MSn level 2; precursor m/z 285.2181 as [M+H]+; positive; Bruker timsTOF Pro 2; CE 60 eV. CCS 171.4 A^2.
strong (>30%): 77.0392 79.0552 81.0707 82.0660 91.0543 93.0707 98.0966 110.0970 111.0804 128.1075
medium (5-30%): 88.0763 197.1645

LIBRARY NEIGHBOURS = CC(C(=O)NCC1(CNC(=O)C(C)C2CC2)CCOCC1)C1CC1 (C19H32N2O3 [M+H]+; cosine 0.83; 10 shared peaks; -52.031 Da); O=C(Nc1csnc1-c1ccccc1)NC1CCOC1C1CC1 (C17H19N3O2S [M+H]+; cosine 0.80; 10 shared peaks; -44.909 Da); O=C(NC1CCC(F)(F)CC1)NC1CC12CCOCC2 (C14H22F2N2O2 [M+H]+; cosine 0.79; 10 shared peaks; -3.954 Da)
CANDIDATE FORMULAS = C15H28N2O3 (+2.9 ppm), C13H25FN6 (-5.8 ppm), C15H28F4 (-6.7 ppm), C8H25FN8O2 (+8.4 ppm), C10H26F2N6O (-9.8 ppm)
FORMULA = C15H28N2O3
FRAGMENTS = 128.1075 C7H14NO+, 110.0970 C7H12N+, 91.0543 C7H7+, 81.0707 C6H9+, 77.0392 C6H5+
SMILES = CCCC(=O)NCC1(CNC(=O)CCC)CCOCC1
